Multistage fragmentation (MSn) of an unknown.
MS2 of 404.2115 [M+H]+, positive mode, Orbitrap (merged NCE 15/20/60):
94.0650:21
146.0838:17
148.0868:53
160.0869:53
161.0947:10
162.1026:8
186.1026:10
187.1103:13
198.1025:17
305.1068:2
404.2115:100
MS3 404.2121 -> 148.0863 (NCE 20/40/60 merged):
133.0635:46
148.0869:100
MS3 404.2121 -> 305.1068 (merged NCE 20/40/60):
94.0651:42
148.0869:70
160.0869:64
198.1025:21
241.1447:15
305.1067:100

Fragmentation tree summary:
C20H30N5O2S+ -(C12H20N2O2S)-> C8H10N3+
C20H30N5O2S+ -(C6H13N)-> C14H17N4O2S+
{"formula": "C20H29N5O2S", "name": "2-[5-(azepane-1-sulfonyl)-octahydropyrrolo[3,4-c]pyrrol-2-yl]-1-methyl-1H-1,3-benzodiazole", "smiles": "Cn1c(N2CC3CN(S(=O)(=O)N4CCCCCC4)CC3C2)nc2ccccc21"}
